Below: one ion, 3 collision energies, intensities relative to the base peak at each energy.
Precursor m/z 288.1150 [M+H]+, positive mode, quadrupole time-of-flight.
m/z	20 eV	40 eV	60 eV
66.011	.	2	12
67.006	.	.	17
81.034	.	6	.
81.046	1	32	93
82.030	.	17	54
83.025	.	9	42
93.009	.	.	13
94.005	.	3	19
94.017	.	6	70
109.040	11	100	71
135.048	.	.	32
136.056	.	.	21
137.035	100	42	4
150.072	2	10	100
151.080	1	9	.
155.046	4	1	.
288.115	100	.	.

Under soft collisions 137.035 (C6H5N2O2+) leads; under hard collisions 150.072 (C9H9FN+) leads.
Which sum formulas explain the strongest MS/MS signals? 150.072 C9H9FN+; 137.035 C6H5N2O2+; 136.056 C8H7FN+; 135.048 C8H6FN+; 94.017 C4H2N2O+. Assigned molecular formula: C15H14FN3O2. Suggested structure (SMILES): COc1ccc(C(=O)N2CCCc3cc(F)ccc32)nn1.
